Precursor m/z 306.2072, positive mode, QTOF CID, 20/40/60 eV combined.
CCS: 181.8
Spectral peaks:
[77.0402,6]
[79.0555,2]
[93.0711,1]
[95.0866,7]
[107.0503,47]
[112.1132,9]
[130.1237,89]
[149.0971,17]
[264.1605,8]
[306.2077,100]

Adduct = [M+H]+
Formula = C18H27NO3
Smiles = CC(C)Oc1cccc(CC(=O)N2CCC(CO)CC2C)c1
